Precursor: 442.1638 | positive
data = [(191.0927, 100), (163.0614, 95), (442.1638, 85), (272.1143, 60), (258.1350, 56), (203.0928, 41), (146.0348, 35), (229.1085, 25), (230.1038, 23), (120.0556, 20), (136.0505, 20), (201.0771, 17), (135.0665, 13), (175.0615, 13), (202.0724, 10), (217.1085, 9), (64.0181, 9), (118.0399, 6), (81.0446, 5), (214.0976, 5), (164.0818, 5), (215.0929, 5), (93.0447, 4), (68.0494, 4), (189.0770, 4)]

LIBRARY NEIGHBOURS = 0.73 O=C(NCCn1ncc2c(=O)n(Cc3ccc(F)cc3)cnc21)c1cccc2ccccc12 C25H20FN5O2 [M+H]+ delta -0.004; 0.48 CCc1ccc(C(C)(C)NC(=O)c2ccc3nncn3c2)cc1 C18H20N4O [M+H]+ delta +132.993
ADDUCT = [M+H]+
FORMULA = C22H24ClN5O3
RDBE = 13
NAME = 2-{4-[2-(4-CHLORO-2-METHYLPHENOXY)ACETYL]PIPERAZIN-1-YL}-4-ETHYL-3H,4H-PYRIDO[3,4-B]PYRAZIN-3-ONE
SMILES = CCn1c(=O)c(N2CCN(C(=O)COc3ccc(Cl)cc3C)CC2)nc2ccncc21
INSTRUMENT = Orbitrap ID-X, MSn scans merged into one pseudo-MS2
COLLISION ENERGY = stepped or merged NCE 20/40/45/60
